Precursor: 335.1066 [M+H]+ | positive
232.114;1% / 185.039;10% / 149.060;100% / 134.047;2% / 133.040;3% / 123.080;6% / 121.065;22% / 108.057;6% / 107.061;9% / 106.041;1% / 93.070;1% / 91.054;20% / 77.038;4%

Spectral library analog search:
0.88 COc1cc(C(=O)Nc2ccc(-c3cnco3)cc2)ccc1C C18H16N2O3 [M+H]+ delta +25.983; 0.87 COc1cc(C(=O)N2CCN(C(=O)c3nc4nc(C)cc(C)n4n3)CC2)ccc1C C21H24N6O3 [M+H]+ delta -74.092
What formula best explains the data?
C16H18N2O4S
Fragmentation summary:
149.060 C9H9O2+; 121.065 C8H9O+; 91.054 C7H7+
What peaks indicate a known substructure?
77.038 = phenyl
Record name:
N-(4-methanesulfonamidophenyl)-3-methoxy-4-methylbenzamide
Top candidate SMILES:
COc1cc(C(=O)Nc2ccc(NS(C)(=O)=O)cc2)ccc1C
MS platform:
Bruker timsTOF Pro 2
Which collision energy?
40 eV
CCS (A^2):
188.0
